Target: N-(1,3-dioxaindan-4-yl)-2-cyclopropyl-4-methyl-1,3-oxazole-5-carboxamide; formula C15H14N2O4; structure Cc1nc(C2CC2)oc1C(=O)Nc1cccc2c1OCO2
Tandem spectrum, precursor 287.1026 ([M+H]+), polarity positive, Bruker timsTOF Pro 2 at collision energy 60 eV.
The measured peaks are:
> 30 %: [68.050 78.034 80.050 89.039 94.065 116.050 124.076]
5–30 %: [65.040 69.034 77.039 91.055 92.051 106.030 117.058 120.045 133.077]
Ion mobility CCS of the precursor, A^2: 168.5
